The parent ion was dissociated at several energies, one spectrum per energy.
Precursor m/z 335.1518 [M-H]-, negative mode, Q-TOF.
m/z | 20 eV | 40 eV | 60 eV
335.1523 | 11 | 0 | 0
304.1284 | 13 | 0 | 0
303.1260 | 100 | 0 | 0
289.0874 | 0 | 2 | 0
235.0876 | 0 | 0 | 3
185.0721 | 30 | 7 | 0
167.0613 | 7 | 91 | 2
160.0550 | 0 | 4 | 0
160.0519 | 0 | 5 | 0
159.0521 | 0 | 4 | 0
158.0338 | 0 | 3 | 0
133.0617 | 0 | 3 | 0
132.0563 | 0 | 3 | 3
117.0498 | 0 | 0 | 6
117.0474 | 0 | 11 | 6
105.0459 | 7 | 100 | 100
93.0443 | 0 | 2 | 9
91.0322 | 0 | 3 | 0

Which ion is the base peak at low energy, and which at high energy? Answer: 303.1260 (C18H15N4O-) and 105.0459 (C6H5N2-), respectively.
Neutral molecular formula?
C19H20N4O2
Translate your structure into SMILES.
COC1CC(c2ncc[nH]2)N(C(=O)c2ccc3nccc(C)c3c2)C1
State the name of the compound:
6-[(4R)-2-(1H-imidazol-2-yl)-4-methoxypyrrolidine-1-carbonyl]-4-methylquinoline
